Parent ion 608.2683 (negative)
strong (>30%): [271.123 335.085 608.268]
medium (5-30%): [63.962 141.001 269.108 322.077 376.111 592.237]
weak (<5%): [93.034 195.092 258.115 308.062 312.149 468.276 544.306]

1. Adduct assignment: [M-H]-
2. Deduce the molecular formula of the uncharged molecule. C35H39N5O3S
3. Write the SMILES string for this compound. CC(C)(C)c1ccc(Cn2nc(CCCc3ccc(-c4ccc(NS(=O)(=O)c5ccccc5)cn4)cc3)n(CC)c2=O)cc1
4. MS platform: Orbitrap ID-X, MSn scans merged into one pseudo-MS2
5. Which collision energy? stepped or merged NCE 20/40/60
